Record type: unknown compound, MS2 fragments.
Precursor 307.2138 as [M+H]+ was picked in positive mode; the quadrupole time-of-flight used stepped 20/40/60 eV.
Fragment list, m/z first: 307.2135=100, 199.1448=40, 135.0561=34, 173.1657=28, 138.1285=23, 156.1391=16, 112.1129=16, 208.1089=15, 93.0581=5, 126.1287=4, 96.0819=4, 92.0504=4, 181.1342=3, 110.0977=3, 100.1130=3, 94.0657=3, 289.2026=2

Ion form [M+H]+; neutral M computed as 307.2138 - 1.0073 = 306.2065.
Neutral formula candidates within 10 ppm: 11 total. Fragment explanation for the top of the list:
C9H26N10S +0.9 ppm, 80%
C16H26N4O2 +3.1 ppm, 100%
C9H23FN10O +8.1 ppm, 81%
Scoring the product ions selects C16H26N4O2 (mass error +3.1 ppm, RDBE 6).
My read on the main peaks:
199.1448 C10H19N2O2+, loss of C6H8N2
173.1657 C9H21N2O+, loss of C7H6N2O
156.1391 C9H18NO+, loss of C7H9N3O
138.1285 C9H16N+, loss of C7H11N3O2
135.0561 C7H7N2O+, loss of C9H20N2O
Name: 3-[2-hydroxy-3-(4-methylpiperidin-1-yl)propyl]-1-[(pyridin-4-yl)methyl]urea; Formula: C16H26N4O2; SMILES: CC1CCN(CC(O)CNC(=O)NCc2ccncc2)CC1
FYI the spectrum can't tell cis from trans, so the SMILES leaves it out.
